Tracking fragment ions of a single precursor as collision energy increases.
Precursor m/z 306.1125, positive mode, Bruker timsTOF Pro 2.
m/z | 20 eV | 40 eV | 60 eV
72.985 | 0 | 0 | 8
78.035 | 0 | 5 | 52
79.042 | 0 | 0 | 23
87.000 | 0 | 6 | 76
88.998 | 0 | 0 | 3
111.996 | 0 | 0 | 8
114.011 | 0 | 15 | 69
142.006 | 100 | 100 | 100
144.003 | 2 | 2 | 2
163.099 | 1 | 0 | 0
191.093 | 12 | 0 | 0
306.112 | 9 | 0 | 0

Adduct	[M+H]+
Fragments	191.093 C9H11N4O+, 142.006 C6H5ClNO+, 114.011 C5H5ClN+, 79.042 C5H5N+, 78.035 C5H4N+
Formula	C14H16ClN5O
Smiles	Cn1cc(Cl)cc1C(=O)N1CCN(c2ncccn2)CC1
Name	2-[4-(4-chloro-1-methyl-1H-pyrrole-2-carbonyl)piperazin-1-yl]pyrimidine
